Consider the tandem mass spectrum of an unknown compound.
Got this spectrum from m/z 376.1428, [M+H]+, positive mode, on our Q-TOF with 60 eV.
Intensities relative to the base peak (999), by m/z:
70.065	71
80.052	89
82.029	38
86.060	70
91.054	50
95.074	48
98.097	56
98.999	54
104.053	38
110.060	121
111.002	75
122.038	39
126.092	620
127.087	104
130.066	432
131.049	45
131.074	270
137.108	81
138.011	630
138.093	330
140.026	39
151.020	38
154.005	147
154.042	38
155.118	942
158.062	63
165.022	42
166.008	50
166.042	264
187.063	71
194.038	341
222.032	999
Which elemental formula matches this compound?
C19H22ClN3O3
Report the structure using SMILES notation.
O=C(C1CCN(c2cccc(Cl)c2)C1=O)N1CCC(N2CCCC2=O)C1
